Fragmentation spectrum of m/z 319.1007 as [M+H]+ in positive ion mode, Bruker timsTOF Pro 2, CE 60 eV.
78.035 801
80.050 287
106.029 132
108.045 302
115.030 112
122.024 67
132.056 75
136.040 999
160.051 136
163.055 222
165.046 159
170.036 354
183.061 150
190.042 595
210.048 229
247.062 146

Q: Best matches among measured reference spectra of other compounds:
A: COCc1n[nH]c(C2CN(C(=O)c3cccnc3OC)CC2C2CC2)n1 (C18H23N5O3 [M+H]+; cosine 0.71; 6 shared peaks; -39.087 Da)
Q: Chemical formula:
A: C15H12F2N4O2
Q: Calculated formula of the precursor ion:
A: C15H13F2N4O2+
Q: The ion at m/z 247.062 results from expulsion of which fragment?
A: CH6F2O
Q: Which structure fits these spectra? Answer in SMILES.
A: COc1ncccc1C(=O)Nc1ccc2[nH]c(C(F)F)nc2c1
